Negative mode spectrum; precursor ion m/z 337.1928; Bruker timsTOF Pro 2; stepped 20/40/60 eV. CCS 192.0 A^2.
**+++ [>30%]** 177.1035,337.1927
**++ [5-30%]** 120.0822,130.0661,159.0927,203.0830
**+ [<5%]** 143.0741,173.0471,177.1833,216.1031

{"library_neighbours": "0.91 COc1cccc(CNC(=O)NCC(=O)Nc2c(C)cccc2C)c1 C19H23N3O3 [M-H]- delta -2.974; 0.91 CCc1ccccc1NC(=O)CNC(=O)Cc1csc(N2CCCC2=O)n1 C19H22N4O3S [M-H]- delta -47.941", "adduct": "[M-H]-", "candidate_formulas": "C18H27FN2O3 (-1.5 ppm), C21H26N2O2 (+1.9 ppm), C13H30N4O4S (+3.8 ppm), C14H31FN4S2 (+7.9 ppm), C16H24F2N6 (-8.8 ppm); 30 CHNOPSFCl formulas within 10 ppm", "formula": "C21H26N2O2", "smiles": "c1cccc(C(CCC)C(=O)NCC(=O)Nc2c(C)cccc2C)c1"}
